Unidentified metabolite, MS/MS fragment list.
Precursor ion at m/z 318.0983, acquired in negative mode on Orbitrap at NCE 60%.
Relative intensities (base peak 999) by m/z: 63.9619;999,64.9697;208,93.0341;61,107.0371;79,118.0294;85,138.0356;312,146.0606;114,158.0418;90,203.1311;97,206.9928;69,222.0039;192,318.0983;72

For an [M-H]- ion, the uncharged species has mass 318.0983 + 1.0073 = 319.1056 Da.
Candidates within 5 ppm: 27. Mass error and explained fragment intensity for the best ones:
C14H19F2NO3S +0.6 ppm, 100%
C9H17N7O4S -2.2 ppm, 96%
C11H20F3NO4S -2.9 ppm, 57%
C8H20F2N5O2PS +3.9 ppm, 71%
C17H18FNO2S +4.2 ppm, 85%
Highest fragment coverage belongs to C14H19F2NO3S, which deviates by +0.6 ppm and has RDBE 5.
Annotated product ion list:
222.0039 C7H6F2NO3S-, loss of C7H12
206.9928 C7H5F2O3S-, loss of C7H13N
93.0341 C6H5O-, loss of C8H13F2NO2S
64.9697 HO2S-, loss of C14H17F2NO
63.9619 O2S-, loss of C14H18F2NO
Assigned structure O=S(=O)(NC1CCCCCC1)c1ccc(OC(F)F)cc1; molecular formula C14H19F2NO3S.
